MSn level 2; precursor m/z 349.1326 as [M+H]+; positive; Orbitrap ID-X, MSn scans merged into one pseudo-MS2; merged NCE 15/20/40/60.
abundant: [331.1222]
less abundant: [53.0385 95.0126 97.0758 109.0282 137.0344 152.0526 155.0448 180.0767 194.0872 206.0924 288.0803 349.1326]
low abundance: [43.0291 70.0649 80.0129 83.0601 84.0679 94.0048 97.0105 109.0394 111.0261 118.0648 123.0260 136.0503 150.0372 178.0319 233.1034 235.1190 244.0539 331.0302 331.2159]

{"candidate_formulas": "C16H20N4O3S (-0.8 ppm), C11H27Cl2N4O2P (+1.3 ppm), C14H14F2N8O (-1.6 ppm), C10H21N8O2PS (+2.1 ppm); 43 CHNOPSFCl formulas within 5 ppm", "formula": "C16H20N4O3S", "fragments": "331.1222 C16H19N4O2S+, 206.0924 C10H12N3O2+, 137.0344 C6H5N2O2+", "rdbe": "9", "smiles": "Cn1nc(C(=O)N2CCN(CC(O)c3cccs3)CC2)ccc1=O"}
